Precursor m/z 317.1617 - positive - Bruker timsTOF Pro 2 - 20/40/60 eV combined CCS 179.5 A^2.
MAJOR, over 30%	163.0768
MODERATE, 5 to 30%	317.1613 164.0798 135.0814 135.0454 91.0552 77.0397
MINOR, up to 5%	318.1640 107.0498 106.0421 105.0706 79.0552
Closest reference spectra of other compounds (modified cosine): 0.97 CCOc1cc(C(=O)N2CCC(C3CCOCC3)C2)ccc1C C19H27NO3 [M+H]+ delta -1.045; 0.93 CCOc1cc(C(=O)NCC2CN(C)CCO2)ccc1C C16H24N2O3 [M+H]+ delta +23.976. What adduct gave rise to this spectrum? [M+H]+. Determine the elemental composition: C16H20N4O3. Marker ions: 77.0397 = phenyl. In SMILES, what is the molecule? Cc1ccc(C(=O)NC2CCOC2c2ncn[nH]2)cc1OCC.
